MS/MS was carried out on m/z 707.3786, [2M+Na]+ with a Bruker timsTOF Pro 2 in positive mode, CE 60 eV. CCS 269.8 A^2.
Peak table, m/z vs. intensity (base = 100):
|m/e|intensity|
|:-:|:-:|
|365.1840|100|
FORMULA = C20H26N2O3
FRAGMENTS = 365.1840 C20H26N2NaO3+
